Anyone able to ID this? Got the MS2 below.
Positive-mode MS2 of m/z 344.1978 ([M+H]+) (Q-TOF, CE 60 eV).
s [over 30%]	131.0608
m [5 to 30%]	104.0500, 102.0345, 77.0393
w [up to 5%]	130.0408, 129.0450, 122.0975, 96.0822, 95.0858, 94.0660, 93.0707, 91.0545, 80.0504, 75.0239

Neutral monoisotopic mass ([M+H]+): 344.1978 - 1.0073 = 343.1905 Da
Accurate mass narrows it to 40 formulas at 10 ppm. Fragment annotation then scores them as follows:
C12H25N9OS +0.7 ppm, 98%
C19H25N3O3 +2.7 ppm, 100%
C17H27F2N3S +3.3 ppm, 98%
C17H22FN7 -4.5 ppm, 100%
C13H26N7O2P +5.7 ppm, 98%
Peak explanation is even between C19H25N3O3 and C17H22FN7. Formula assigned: C19H25N3O3 (+2.7 ppm, RDBE 9).
MS2 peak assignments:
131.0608 C8H7N2+, loss of C11H19NO3
104.0500 C7H6N+, loss of C12H20N2O3
102.0345 C7H4N+, loss of C12H22N2O3
93.0707 C7H9+, loss of C12H17N3O3
77.0393 C6H5+, loss of C13H21N3O3; phenyl
Bond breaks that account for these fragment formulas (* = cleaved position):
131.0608 *CNc1ccc(C#N)cc1
104.0500 *c1ccc(C#N)cc1
102.0345 *c1ccc(C#N)cc1
77.0393 *c1ccc(*)cc1
Taken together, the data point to c1(C#N)ccc(NCC(=O)N2CCC3(CC2)C(O)CC3OCC)cc1 (C19H25N3O3).
